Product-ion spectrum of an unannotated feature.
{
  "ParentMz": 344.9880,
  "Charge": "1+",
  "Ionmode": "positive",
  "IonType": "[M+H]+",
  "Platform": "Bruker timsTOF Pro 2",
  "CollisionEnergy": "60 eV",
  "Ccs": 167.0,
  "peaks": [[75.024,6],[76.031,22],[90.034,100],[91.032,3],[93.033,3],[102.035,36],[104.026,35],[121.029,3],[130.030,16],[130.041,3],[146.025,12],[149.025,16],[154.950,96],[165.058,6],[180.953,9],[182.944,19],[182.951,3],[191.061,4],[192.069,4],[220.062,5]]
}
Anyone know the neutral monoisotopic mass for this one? 343.9797
Formula, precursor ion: C15H10BrN2O3+
Exercise: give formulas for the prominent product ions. 154.950 C6H4Br+; 104.026 C7H4O+; 76.031 C6H4+
Ion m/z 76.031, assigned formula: C6H4+
Loss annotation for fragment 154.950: C9H6N2O3
Neutral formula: C15H9BrN2O3
How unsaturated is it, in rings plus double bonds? 12
Q: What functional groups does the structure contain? carboxylic acid, benzene ring, aryl bromide
Structural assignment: O=C(O)c1ccccc1-c1nnc(-c2ccc(Br)cc2)o1
